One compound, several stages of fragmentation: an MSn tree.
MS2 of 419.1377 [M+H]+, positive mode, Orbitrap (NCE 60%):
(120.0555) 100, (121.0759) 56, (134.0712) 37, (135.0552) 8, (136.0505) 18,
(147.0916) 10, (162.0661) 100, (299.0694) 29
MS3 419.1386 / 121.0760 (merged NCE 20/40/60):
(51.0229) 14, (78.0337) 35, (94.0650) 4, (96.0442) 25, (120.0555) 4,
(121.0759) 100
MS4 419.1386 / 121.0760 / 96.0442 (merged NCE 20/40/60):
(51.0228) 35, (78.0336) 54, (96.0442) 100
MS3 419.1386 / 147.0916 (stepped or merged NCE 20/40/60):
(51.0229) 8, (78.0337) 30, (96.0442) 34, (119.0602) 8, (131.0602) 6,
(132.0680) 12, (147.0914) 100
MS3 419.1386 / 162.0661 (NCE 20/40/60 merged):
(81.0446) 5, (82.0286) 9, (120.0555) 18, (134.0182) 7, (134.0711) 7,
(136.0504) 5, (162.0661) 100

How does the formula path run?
C22H20ClN6O+, minus C15H11ClN4O gives C7H9N2+
C22H20ClN6O+, minus C13H9ClN4O gives C9H11N2+
Question: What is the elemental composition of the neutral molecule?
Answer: C22H19ClN6O
Question: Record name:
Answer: 1-{3-[5-(4-CHLOROPHENYL)-1,3,4-OXADIAZOL-2-YL]PYRIDIN-2-YL}-4-(PYRIDIN-2-YL)PIPERAZINE
Question: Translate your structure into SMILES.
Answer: Clc1ccc(-c2nnc(-c3cccnc3N3CCN(c4ccccn4)CC3)o2)cc1
